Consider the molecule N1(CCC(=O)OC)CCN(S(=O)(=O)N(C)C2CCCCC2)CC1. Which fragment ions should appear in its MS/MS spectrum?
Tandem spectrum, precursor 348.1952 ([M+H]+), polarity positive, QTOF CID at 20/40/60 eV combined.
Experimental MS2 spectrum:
low abundance, below 5%: 274.1590, 192.0805
less abundant, 5-30%: 173.1290, 139.0871, 130.0870, 128.0711, 99.0924, 98.0844, 97.0766
abundant, above 30% of base peak: 348.1957, 235.0757, 171.1135
